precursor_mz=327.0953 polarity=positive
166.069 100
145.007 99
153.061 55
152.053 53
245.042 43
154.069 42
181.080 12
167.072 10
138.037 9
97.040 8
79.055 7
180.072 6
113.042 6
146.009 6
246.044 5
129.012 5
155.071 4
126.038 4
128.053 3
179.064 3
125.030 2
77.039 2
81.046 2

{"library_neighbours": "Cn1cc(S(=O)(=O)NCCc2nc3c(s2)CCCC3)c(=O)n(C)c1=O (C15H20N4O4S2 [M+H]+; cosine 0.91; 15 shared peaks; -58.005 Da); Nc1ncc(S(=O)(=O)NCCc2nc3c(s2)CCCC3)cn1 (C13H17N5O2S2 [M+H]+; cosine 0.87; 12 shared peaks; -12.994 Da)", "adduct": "[M+H]+", "candidate_formulas": "C13H18N4O2S2 (+2.8 ppm), C9H18ClF3N2O5 (+7.3 ppm), C9H16ClFN6O4 (-7.8 ppm), C18H18N2S2 (-9.6 ppm); 82 CHNOPSFCl formulas within 10 ppm", "formula": "C13H18N4O2S2", "fragments": "166.069 C9H12NS+, 153.061 C8H11NS+, 145.007 C4H5N2O2S+", "smiles": "Cn1cc(S(=O)(=O)NCCc2nc3c(s2)CCCC3)cn1", "instrument": "Bruker timsTOF Pro 2", "collision_energy": "40 eV", "ccs": "174.2"}
